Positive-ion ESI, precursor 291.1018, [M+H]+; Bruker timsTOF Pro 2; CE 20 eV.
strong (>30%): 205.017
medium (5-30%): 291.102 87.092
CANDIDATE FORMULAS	C14H15ClN4O (+3.7 ppm), C9H15FN6O2S (-5.5 ppm), C13H16F2O5 (-7.1 ppm); 44 CHNOPSFCl formulas within 10 ppm
FORMULA	C14H15ClN4O
FRAGMENTS	205.017 C10H6ClN2O+; 87.092 C4H11N2+
GROUPS	amide; primary amine; benzene ring; pyrrolidine; pyrazole; aryl chloride
SMILES	NC1CCN(C(=O)c2c[nH]nc2-c2ccccc2Cl)C1
